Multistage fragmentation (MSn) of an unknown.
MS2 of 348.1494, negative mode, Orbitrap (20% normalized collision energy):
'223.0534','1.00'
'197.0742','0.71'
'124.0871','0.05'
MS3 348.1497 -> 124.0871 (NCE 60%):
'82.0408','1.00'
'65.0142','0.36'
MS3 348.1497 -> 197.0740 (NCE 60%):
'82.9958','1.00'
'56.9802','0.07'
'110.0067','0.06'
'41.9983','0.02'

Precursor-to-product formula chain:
C16H22N5O2S- -(C10H12N2O2S)-> C6H10N3-
ADDUCT	[M-H]-
FORMULA	C16H23N5O2S
SMILES	C(=O)(NCc1cccs1)C(CC)NC(=O)Nc1ccnn1CCC
